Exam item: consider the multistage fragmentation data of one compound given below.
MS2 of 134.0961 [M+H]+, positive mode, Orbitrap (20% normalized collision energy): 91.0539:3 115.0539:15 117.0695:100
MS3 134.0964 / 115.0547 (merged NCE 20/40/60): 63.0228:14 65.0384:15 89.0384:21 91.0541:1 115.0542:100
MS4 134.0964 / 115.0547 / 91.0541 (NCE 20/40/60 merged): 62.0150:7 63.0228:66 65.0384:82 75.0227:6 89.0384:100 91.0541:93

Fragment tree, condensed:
C9H12N+, minus H5N gives C9H7+, minus C2 gives C7H7+
Formula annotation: C9H11N
What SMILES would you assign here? NC1CC1c1ccccc1
